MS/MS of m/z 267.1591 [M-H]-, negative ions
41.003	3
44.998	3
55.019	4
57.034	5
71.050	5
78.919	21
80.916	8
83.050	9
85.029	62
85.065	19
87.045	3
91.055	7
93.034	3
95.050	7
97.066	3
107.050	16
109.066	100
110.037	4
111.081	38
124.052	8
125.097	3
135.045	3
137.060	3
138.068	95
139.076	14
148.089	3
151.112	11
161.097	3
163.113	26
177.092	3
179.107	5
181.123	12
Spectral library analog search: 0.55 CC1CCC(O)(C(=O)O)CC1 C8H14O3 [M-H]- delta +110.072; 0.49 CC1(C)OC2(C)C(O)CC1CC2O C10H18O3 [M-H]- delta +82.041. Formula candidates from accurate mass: C9H25N4O3P (-0.2 ppm), C10H25ClN4O2 (-0.8 ppm), C16H25FS (+1.0 ppm), C8H21FN6O3 (+1.7 ppm), C15H24O4 (-4.0 ppm); 6 CHNOPSFCl formulas within 5 ppm. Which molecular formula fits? C15H24O4. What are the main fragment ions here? 138.068 C8H10O2-; 109.066 C7H9O-; 85.029 C4H5O2-. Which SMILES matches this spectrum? C(C)(CC(=O)O)C1(C(=O)C(C)C)CCC(C)C(=O)C1. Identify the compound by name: Acoric acid. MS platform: Orbitrap ID-X. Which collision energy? 60% (normalized).
